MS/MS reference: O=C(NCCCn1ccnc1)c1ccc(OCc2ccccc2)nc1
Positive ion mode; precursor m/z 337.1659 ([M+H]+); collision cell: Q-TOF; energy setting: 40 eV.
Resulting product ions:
(91.054,100) <C7H7+>;
(122.024,18) <C6H4NO2+>;
(179.082,5) <C9H11N2O2+>;
(212.071,38) <C13H10NO2+>;
(241.098,4) <C14H13N2O2+>;
(269.129,8) <C16H17N2O2+>
Collision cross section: 190.6
